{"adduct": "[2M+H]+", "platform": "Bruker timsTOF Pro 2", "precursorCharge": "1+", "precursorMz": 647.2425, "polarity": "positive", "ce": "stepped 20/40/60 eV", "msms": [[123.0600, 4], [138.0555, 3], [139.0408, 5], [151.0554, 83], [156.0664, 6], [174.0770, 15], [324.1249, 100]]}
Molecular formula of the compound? C16H18FNO5
Output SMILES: O=C(NC1CCOc2c(F)cccc21)C1=CC(O)C(O)C(O)C1
